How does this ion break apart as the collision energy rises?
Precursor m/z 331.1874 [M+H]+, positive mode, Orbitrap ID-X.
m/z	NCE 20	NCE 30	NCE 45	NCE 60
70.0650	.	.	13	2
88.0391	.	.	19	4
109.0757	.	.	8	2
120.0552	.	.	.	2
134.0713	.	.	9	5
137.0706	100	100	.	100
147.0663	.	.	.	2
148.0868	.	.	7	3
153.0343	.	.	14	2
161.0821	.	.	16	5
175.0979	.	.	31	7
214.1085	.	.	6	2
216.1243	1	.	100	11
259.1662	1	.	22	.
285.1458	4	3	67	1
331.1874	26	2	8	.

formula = C16H22N6O2
smiles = CC(=O)Nc1cnn(C2CCN(C(=O)c3c(C)nn(C)c3C)C2)c1
